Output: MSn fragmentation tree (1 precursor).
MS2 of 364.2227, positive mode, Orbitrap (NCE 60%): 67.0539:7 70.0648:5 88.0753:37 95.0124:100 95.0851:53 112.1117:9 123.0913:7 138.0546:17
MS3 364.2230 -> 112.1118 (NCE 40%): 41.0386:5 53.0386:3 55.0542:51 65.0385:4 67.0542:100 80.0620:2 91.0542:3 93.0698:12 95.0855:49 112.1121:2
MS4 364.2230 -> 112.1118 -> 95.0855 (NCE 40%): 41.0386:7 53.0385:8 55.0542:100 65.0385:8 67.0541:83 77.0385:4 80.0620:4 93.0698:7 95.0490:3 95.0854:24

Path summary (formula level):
C19H30N3O4+ -(C12H16N2O4)-> C7H14N+ -(H3N)-> C7H11+
ADDUCT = [M+H]+
FORMULA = C19H29N3O4
SMILES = CC(NC(=O)c1ccoc1)C(=O)NCC1(N2CCOCC2)CCCCC1
